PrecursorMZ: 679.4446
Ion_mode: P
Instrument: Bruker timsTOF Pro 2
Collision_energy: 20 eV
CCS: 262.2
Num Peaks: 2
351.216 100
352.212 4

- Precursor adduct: [2M+Na]+
- Give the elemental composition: C19H28N4O
- Fragmentation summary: 351.216 C19H28N4NaO+
